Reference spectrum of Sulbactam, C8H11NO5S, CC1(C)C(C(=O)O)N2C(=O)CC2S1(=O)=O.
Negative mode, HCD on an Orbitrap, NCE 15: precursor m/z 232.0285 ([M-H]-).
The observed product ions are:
41.0028=4(C2HO-) 43.0185=17(C2H3O-) 63.9621=4(O2S-) 96.0813=8(C6H10N-) 140.0709=75(C7H10NO2-) 188.0377=100(C7H10NO3S-) 232.0275=31(C8H10NO5S-)
